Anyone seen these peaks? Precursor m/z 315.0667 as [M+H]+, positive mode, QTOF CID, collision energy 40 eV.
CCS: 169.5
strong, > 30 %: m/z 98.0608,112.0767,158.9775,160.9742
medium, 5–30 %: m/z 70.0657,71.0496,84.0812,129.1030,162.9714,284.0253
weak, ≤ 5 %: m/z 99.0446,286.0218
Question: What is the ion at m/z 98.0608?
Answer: C5H8NO+
Question: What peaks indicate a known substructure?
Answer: 84.0812 = tetrahydropyridinium (piperidine type)
Question: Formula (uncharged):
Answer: C14H16Cl2N2O2
Question: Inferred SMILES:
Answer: CN1CC(NC(=O)Cc2cc(Cl)ccc2Cl)CCC1=O
